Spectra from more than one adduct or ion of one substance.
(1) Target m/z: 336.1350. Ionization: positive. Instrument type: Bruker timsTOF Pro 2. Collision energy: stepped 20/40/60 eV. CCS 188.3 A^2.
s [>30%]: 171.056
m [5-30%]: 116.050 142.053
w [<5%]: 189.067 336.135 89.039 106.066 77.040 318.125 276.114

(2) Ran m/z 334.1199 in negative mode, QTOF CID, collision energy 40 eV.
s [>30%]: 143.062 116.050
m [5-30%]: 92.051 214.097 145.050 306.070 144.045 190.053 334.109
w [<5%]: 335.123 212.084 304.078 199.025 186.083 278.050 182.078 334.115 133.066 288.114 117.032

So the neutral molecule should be 335.1277 from 336.1350 as [M+H]+, 335.1272 from 334.1199 as [M-H]-.
- What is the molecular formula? C19H17N3O3
- Fragment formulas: from the [M-H]- precursor, 190.053 C10H8NO3-, 144.045 C9H6NO-, 143.062 C9H7N2-, 116.050 C8H6N-, 92.051 C6H6N-
- Annotation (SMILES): O=C(O)CCc1ccc(NC(=O)c2ccn(-c3ccccc3)n2)cc1
- Any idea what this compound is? 3-[4-(1-phenyl-1H-pyrazole-3-amido)phenyl]propanoic acid
